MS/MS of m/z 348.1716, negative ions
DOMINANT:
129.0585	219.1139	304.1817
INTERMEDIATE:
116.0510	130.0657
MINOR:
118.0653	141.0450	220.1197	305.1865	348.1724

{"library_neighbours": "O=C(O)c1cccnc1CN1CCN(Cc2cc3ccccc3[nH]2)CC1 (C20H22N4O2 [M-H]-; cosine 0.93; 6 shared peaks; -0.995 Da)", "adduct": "[M-H]-", "candidate_formulas": "C21H23N3O2 (-0.4 ppm), C20H28ClNO2 (-5.7 ppm), C14H28N3O5P (+6.4 ppm), C17H19N9 (+7.3 ppm); 37 CHNOPSFCl formulas within 10 ppm", "formula": "C21H23N3O2", "smiles": "N1(Cc2cc3ccccc3[nH]2)CCN(Cc2ccccc2C(=O)O)CC1", "instrument": "Bruker timsTOF Pro 2", "collision_energy": "40 eV", "ccs": "183.4"}
